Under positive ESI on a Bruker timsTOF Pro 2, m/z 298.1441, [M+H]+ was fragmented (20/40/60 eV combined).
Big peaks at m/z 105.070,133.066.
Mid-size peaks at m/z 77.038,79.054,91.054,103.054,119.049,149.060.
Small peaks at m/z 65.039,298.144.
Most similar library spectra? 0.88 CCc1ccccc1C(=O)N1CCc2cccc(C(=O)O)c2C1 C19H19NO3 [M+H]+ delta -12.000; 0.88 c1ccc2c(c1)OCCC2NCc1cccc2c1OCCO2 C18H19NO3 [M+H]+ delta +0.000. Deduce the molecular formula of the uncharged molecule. C18H19NO3. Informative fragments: 91.054 = benzyl/tropylium; 77.038 = phenyl. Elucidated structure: Cc1ccc(C(=O)NCCc2ccc3c(c2)OCO3)cc1C.
